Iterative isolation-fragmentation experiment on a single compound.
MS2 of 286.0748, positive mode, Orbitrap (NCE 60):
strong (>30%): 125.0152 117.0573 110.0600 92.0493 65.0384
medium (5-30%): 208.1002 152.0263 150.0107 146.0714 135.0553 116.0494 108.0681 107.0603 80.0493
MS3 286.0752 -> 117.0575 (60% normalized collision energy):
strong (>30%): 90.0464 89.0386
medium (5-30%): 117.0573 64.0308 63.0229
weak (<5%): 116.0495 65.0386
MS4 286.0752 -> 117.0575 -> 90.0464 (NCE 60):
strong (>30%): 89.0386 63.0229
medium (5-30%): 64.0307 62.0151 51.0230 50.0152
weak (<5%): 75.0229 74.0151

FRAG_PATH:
C15H13ClN3O+ -(C7H6ClN2O)-> C8H7N+ -(CHN)-> C7H6+
1. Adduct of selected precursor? [M+H]+
2. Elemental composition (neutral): C15H12ClN3O
3. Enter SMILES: c1(Nc2cccc(N)c2)ncc(-c2ccc(Cl)cc2)o1
4. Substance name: SIRT7 inhibitor 97491
